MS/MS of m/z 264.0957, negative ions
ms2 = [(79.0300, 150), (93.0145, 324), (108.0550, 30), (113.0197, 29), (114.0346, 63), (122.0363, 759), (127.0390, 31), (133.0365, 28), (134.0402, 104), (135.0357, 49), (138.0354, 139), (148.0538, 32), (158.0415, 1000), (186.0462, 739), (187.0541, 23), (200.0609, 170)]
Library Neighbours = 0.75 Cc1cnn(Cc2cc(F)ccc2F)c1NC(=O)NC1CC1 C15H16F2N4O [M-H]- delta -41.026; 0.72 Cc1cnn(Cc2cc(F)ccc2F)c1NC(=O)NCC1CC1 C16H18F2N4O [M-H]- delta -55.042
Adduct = [M-H]-
Formula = C13H13F2N3O
Precursor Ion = C13H12F2N3O-
Groups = amide, benzene ring, pyrazole, aryl fluoride
Smiles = CC(=O)Nc1c(C)cnn1Cc1cc(F)ccc1F
Name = N-{1-[(2,5-difluorophenyl)methyl]-4-methyl-1H-pyrazol-5-yl}acetamide
Instrument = Bruker timsTOF Pro 2
Collision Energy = 60 eV
Ccs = 157.2
